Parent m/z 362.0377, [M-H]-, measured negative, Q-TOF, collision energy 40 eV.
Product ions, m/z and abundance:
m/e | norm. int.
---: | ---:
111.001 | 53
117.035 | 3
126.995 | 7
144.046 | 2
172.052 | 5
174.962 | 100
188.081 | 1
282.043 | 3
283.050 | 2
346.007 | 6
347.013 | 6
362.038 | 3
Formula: C16H14ClN3O3S
Name: 3-chloro-N-[3-(2-methoxyphenyl)-1H-pyrazol-5-yl]benzene-1-sulfonamide
Smiles: O=S(=O)(Nc1cc(-c2ccccc2OC)n[nH]1)c1cccc(Cl)c1
